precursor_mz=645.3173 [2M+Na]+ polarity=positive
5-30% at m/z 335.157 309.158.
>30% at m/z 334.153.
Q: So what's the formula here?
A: C18H21N3O2
Q: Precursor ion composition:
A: C36H42N6NaO4+
Q: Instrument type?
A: Bruker timsTOF Pro 2
Q: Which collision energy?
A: 40 eV
Q: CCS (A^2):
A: 248.0
